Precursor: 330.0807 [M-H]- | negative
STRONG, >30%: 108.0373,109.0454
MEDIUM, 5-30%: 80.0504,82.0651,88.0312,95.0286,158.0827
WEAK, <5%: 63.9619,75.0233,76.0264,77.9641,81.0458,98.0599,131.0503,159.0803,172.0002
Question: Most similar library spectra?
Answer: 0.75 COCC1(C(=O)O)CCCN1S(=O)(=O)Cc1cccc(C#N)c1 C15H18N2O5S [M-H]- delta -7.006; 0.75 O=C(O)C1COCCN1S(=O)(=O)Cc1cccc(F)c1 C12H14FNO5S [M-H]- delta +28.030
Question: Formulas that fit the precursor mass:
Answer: C10H12ClF2N9 (+2.3 ppm), C14H18FNO5S (-3.0 ppm), C11H22ClNO6S (+7.1 ppm); 66 CHNOPSFCl formulas within 10 ppm
Question: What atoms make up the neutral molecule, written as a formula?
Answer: C14H18FNO5S
Question: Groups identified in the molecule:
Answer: carboxylic acid; methoxy; sulfonamide; benzene ring; pyrrolidine; aryl fluoride
Question: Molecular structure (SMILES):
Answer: COCC1(C(=O)O)CCCN1S(=O)(=O)Cc1cccc(F)c1
Question: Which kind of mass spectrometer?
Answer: Bruker timsTOF Pro 2
Question: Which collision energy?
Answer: 60 eV
Question: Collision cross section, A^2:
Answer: 179.3
